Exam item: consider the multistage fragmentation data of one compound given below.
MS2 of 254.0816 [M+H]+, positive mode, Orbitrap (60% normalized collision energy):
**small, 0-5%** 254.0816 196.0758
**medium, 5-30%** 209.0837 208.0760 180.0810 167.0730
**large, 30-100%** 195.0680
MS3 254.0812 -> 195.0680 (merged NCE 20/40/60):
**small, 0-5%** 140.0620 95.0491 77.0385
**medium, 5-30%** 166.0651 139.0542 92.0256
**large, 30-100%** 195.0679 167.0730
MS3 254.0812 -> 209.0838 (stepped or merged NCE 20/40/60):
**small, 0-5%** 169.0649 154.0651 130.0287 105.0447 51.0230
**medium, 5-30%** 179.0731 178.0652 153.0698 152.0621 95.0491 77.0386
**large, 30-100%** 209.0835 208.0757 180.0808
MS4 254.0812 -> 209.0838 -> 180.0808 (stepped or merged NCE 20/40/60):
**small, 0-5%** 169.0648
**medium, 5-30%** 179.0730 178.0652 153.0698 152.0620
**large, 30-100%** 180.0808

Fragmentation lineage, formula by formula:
C15H12NO3+ -(C2H3O2)-> C13H9NO+
C15H12NO3+ -(CHO2)-> C14H11NO+ -(CHO)-> C13H10N+
Best-fit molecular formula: C15H11NO3
What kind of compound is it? Benzoquinolines
Proposed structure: O=C(O)Cn1c2ccccc2c(=O)c2ccccc21
State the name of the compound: Cridanimod
